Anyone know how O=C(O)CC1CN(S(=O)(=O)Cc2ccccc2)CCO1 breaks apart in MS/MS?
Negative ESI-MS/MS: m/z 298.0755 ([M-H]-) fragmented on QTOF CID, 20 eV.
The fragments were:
122.9991 ... 30 (C2H5NO3S-)
144.0664 ... 551 (C6H10NO3-)
155.0169 ... 183 (C7H7O2S-)
214.0545 ... 1000 (C9H12NO3S-)
298.0760 ... 368 (C13H16NO5S-)
Ion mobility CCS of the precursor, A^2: 164.7
